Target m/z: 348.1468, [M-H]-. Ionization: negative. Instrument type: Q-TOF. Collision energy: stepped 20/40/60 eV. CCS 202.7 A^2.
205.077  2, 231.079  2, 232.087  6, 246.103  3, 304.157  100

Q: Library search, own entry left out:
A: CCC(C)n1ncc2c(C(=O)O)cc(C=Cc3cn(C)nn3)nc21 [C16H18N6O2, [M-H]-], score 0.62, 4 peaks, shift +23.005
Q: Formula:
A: C19H19N5O2
Q: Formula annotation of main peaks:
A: 304.157 C18H18N5-; 232.087 C15H10N3-
Q: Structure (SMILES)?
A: c1(C(=O)O)c2c(nc3ccccc13)C(=Cc1cnnn1C)CN(CC)C2
